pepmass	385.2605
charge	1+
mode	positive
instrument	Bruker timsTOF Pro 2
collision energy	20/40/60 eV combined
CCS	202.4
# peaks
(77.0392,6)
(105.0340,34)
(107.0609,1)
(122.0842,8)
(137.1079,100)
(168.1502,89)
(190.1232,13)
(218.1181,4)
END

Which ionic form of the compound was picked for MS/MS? [M+H]+
Calculated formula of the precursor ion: C22H33N4O2+
Interpret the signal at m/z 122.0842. C7H10N2+
Structurally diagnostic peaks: 105.0340 = benzoyl, 77.0392 = phenyl
Give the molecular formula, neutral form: C22H32N4O2
SMILES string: CCC(C)C(NC(=O)c1ccccc1)C(=O)N(C)Cc1cc(C(C)(C)C)[nH]n1
Library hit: N-[(5-tert-butyl-1H-pyrazol-3-yl)methyl]-N,3-dimethyl-2-(phenylformamido)pentanamide
